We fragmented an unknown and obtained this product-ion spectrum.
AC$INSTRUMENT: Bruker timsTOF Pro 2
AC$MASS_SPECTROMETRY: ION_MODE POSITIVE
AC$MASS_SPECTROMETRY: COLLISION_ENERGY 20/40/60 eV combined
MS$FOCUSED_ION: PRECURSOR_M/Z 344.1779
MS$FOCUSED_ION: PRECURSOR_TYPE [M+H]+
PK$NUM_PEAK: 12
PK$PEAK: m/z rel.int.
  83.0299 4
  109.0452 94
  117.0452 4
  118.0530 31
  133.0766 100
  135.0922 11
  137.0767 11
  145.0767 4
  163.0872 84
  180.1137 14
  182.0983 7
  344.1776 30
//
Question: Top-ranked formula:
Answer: C19H22FN3O2
Question: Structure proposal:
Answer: CC(Cc1ccccc1F)C(=O)NC1(c2ncccn2)CCOCC1
